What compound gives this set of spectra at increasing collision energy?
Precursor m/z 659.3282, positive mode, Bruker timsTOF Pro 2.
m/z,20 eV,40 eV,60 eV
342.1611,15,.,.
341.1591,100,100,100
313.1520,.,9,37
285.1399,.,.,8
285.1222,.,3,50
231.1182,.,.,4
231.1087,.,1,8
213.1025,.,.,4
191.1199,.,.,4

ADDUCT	[2M+Na]+
FRAGMENTS	341.1591 C16H22N4NaO3+
FORMULA	C16H22N4O3
SMILES	O=C(CC1CC1)NC1CC(C(=O)O)CC1n1cc(C2CC2)nn1
NAME	(3S,4R)-3-(4-cyclopropyl-1H-1,2,3-triazol-1-yl)-4-(2-cyclopropylacetamido)cyclopentane-1-carboxylic acid
